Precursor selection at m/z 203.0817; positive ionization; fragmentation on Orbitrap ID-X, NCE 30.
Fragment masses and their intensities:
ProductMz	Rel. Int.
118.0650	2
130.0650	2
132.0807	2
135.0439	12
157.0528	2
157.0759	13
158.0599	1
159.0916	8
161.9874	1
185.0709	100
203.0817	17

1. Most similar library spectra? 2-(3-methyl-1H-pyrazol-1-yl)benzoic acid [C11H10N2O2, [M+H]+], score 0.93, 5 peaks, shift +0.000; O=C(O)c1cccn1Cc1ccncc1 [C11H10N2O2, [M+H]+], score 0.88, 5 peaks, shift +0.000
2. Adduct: [M+H]+
3. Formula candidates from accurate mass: C11H10N2O2 (+1.0 ppm), C6H13F3N2S (-3.6 ppm), C8H14ClF3 (+4.0 ppm), C8H11FN2O3 (-4.7 ppm)
4. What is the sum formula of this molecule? C11H10N2O2
5. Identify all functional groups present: carboxylic acid, benzene ring, pyrazole
6. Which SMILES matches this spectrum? Cc1c(-c2ccccc2)n[nH]c1C(=O)O
